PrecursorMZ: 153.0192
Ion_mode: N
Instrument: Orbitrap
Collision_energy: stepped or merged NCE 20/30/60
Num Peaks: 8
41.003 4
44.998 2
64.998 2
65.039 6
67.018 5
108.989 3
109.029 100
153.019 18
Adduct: [M-H]-
Candidate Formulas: C5H8F2OS (+0.5 ppm), C7H6O4 (-0.9 ppm)
Formula: C7H6O4
Neutral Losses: CO2 (carbon dioxide) to 109.029
Rdbe: 5
Smiles: c1(O)cc(O)cc(C(=O)O)c1
Name: 3,5-DIHYDROXYBENZOIC ACID
